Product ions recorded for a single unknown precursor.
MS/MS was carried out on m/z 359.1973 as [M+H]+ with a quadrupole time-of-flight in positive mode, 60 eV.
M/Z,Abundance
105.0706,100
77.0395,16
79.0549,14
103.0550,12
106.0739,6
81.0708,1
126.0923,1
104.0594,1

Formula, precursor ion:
C20H27N2O4+
What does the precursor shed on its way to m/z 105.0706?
C12H18N2O4
MolecularFormula:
C20H26N2O4
What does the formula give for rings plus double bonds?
9
Enter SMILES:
Cc1ccc(CN2CC(C(=O)NC3CCC(C(=O)O)CC3)CC2=O)cc1
Compound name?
4-{1-[(4-methylphenyl)methyl]-5-oxopyrrolidine-3-amido}cyclohexane-1-carboxylic acid
